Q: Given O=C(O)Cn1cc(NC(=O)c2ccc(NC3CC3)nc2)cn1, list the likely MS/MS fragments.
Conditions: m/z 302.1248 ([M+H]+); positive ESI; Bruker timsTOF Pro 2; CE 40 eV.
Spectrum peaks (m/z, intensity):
mz=78.0342 | relInt=0.10
mz=79.0549 | relInt=0.03
mz=81.0452 | relInt=0.03
mz=94.0531 | relInt=0.03
mz=106.0655 | relInt=0.21
mz=118.0530 | relInt=0.21
mz=121.0398 | relInt=0.10
mz=132.0687 | relInt=0.06
mz=133.0761 | relInt=0.42
mz=134.0606 | relInt=0.19
mz=134.0835 | relInt=0.19
mz=135.0916 | relInt=0.09
mz=161.0713 | relInt=1.00
mz=213.0778 | relInt=0.03
mz=244.1195 | relInt=0.07
